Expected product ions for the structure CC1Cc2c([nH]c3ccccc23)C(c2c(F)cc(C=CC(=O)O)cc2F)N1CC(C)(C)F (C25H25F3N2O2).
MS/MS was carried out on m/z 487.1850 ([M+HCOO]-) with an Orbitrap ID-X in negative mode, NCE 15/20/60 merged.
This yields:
49.0216,23
240.0812,221
252.0822,41
260.0873,32 C18H11FN-
278.0975,205
337.1692,45
377.1812,41
441.1773,999
